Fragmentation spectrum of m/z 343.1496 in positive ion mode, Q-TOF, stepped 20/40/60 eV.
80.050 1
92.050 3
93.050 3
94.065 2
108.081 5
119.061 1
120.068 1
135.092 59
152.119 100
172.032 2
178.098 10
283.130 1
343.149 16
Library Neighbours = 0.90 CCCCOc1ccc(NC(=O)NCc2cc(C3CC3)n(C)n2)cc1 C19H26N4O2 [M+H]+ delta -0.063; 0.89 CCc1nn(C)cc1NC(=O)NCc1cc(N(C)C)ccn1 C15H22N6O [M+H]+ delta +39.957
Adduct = [M+H]+
Formula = C14H17F3N6O
Fragments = 178.098 C9H12N3O+; 152.119 C8H14N3+; 135.092 C8H11N2+
Smiles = CN(C)c1ccnc(CNC(=O)Nc2cn(C)nc2C(F)(F)F)c1
